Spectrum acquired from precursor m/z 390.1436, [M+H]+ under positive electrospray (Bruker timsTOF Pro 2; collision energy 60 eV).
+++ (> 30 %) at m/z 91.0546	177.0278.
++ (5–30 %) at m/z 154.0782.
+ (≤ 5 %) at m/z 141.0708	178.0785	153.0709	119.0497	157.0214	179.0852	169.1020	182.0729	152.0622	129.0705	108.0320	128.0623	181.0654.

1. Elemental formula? C20H18F3N3O2
2. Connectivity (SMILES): O=C(NCc1ccccc1OCc1ccccc1)c1cnn(CC(F)(F)F)c1
3. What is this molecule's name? N-{[2-(benzyloxy)phenyl]methyl}-1-(2,2,2-trifluoroethyl)-1H-pyrazole-4-carboxamide
